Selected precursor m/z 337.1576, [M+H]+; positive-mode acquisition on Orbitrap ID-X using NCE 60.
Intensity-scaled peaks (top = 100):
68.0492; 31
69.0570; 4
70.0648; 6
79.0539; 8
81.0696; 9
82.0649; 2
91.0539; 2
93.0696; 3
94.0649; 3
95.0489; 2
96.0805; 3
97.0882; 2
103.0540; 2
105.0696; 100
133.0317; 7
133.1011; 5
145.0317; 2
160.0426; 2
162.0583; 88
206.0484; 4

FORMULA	C17H24N2O3S
SMILES	c1(CNC(=O)N2CC3CCS(=O)(=O)C3C2)ccccc1C(C)C
